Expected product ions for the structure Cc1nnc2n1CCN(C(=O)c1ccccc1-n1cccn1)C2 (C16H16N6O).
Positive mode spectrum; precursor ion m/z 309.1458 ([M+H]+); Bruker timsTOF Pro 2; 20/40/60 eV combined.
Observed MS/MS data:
over 30%:
171.0559
5 to 30%:
309.1461, 116.0499, 145.0408, 89.0387
up to 5%:
144.0448, 130.0303, 102.0342, 153.0452
Collision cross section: 165.1
